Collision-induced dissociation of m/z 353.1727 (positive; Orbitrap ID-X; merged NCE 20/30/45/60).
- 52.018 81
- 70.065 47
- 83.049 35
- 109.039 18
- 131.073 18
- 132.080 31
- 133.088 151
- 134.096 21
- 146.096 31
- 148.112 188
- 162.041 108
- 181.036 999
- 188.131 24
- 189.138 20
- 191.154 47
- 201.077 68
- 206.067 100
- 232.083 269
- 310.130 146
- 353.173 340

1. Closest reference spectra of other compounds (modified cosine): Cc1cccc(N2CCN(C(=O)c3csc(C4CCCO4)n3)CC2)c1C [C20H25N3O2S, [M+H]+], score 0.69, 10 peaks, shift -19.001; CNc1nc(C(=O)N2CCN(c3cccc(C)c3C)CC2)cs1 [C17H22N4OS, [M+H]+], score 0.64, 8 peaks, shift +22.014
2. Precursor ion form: [M+H]+
3. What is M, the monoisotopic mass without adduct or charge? 352.1648
4. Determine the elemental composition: C18H20N6O2
5. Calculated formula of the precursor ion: C18H21N6O2+
6. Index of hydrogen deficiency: 12
7. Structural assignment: c12n[nH]c(C(=O)N3CCN(c4cccc(C)c4C)CC3)c1nc[nH]c2=O
